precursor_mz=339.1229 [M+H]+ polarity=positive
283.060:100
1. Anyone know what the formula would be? C20H18O5
2. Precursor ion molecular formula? C20H19O5+
3. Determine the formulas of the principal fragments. 283.060 C16H11O5+
4. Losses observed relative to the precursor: C4H8 (butene) to 283.060
5. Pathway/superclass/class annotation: Shikimates and Phenylpropanoids > Isoflavonoids
6. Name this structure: Wighteone
7. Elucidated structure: CC(C)=CCc1c(O)cc2occ(-c3ccc(O)cc3)c(=O)c2c1O
8. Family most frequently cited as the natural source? Fabaceae
9. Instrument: Orbitrap ID-X
10. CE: 30% (normalized)
